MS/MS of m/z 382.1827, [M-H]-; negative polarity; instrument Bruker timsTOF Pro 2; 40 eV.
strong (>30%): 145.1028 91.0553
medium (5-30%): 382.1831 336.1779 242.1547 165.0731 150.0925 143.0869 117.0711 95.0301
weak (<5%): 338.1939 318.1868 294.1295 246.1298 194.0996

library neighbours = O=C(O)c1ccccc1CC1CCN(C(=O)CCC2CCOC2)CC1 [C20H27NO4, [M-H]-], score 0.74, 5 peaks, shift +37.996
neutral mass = 383.1897
formula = C23H26FNO3
precursor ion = C23H25FNO3-
smiles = CC(C)(C(=O)N1CCC(Cc2ccccc2C(=O)O)CC1)c1ccc(F)cc1
